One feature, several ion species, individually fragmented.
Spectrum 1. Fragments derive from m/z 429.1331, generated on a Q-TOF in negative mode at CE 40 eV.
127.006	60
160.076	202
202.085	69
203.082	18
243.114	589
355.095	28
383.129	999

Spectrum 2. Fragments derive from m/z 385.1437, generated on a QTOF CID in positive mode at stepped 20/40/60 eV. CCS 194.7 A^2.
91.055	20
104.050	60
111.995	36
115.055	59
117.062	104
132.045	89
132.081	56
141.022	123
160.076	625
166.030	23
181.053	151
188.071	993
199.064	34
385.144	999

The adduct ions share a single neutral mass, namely 384.1349 from 429.1331 as [M+HCOO]-; 384.1364 from 385.1437 as [M+H]+.
Formula: C20H21ClN4O2
Fragments: from the [M+HCOO]- precursor, 383.129 C20H20ClN4O2-, 243.114 C14H15N2O2-, 160.076 C10H10NO-, 127.006 C5H4ClN2-
Smiles: O=C(NC1CCN(c2ncccc2Cl)C1)c1cccc(N2CCCC2=O)c1
